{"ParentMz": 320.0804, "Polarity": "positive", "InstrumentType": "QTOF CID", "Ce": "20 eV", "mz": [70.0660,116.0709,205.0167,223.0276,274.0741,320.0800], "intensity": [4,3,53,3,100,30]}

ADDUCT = [M+H]+
NEUTRAL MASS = 319.0724
CANDIDATE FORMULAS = C7H16Cl2FN7O2 (+1.5 ppm), C15H14ClN3O3 (+2.4 ppm), C9H14F4N3O3P (+7.0 ppm), C11H18N3O4PS (-7.6 ppm), C9H21NO7S2 (-8.8 ppm); 69 CHNOPSFCl formulas within 10 ppm
FORMULA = C15H14ClN3O3
PRECURSOR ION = C15H15ClN3O3+
FRAGMENTS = 274.0741 C14H13ClN3O+, 205.0167 C10H6ClN2O+, 116.0709 C5H10NO2+, 70.0660 C4H8N+
SMILES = O=C(O)C1CCCN1C(=O)c1cc(-c2ccc(Cl)cc2)n[nH]1
NAME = (2R)-1-[3-(4-chlorophenyl)-1H-pyrazole-5-carbonyl]pyrrolidine-2-carboxylic acid
